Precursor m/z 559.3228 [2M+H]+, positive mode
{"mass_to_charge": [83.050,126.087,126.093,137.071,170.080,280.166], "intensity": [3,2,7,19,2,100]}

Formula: C14H21N3O3
Precursor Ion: C28H43N6O6+
Fragments: 280.166 C14H22N3O3+; 137.071 C7H9N2O+; 126.093 C7H12NO+
Smiles: CCc1nn(C)cc1C(=O)N1CCOC2(CCOC2)C1
Instrument: Bruker timsTOF Pro 2
Collision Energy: 40 eV
Ccs: 221.9
